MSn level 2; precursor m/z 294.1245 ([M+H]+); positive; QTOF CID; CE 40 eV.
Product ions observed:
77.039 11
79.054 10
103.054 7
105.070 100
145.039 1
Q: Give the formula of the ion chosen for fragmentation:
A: C17H16N3O2+
Q: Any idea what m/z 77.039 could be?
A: C6H5+
Q: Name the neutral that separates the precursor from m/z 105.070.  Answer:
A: C9H7N3O2
Q: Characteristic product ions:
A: 77.039 = phenyl
Q: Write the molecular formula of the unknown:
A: C17H15N3O2
Q: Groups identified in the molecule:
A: amide, benzene ring, pyrimidine
Q: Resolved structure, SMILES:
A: Cc1cccc(CNC(=O)c2nc3ccccc3c(=O)[nH]2)c1
Q: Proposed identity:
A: N-[(3-methylphenyl)methyl]-4-oxo-3,4-dihydroquinazoline-2-carboxamide
